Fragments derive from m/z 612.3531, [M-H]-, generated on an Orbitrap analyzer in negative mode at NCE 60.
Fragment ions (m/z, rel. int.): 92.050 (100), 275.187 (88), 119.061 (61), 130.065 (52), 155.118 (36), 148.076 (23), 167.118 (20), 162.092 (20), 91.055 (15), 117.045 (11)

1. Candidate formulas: C29H58ClFN3O3PS (-0.9 ppm), C31H62Cl2NO2PS (-2.0 ppm), C28H51ClF3N5O4 (+3.6 ppm), C36H47N5O4 (-4.0 ppm), C29H61ClN3O2PS2 (-4.5 ppm); 123 CHNOPSFCl formulas within 5 ppm
2. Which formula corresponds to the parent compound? C36H47N5O4
3. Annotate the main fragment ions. 275.187 C15H23N4O-; 119.061 C7H7N2-; 92.050 C6H6N-
4. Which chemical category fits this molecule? Carboxylic acids and derivatives / Amino acids, peptides, and analogues
5. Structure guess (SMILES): CC(C)(C)NC(=O)C1CN(Cc2cccnc2)CCN1CC(O)CC(Cc1ccccc1)C(=O)NC1c2ccccc2CC1O
6. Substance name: indinavir
